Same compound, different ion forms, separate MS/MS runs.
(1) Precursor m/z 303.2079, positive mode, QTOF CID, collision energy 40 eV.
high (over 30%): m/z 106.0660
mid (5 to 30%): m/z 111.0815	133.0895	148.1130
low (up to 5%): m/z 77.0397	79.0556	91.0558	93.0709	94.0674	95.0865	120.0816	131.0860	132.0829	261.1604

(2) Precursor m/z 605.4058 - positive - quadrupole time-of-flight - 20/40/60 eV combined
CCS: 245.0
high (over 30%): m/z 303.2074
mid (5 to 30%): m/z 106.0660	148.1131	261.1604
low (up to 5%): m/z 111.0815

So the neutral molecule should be 302.2006 from 303.2079 as [M+H]+, 302.1993 from 605.4058 as [2M+H]+.
Question: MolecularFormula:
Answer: C18H26N2O2
Question: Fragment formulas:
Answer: from the [2M+H]+ precursor, 303.2074 C18H27N2O2+, 261.1604 C15H21N2O2+, 148.1131 C10H14N+, 106.0660 C7H8N+
Question: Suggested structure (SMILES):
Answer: CC(C)Nc1cccc(CNC(=O)C2(C)CC3CCC2O3)c1
Question: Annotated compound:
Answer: 2-methyl-N-({3-[(propan-2-yl)amino]phenyl}methyl)-7-oxabicyclo[2.2.1]heptane-2-carboxamide
